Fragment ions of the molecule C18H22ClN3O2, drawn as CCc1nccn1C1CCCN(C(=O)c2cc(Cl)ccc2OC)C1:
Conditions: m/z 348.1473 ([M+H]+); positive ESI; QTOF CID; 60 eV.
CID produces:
High (>30%): [111.0004 [C6H4Cl+], 125.9875, 169.0058 [C8H6ClO2+]]
Mid (5-30%): [77.0388 [C6H5+], 113.0158 [C6H6Cl+], 153.9824]
Low (<5%): [75.0233 [C6H3+], 97.0765 [C5H9N2+], 97.9921 [C5H3Cl+], 139.0023, 141.0109 [C7H6ClO+]]
